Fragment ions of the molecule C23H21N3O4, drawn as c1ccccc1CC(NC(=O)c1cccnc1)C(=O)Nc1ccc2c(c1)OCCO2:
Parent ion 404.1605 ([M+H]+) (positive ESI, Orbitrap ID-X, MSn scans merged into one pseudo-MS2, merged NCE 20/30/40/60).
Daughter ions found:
# +++ above 30% of base peak
225.1023 106.0286 78.0337
# ++ 5-30%
404.1605 253.0971 152.0706 134.0473 80.0494 79.0416 51.0229
# + below 5%
196.0755 96.0442
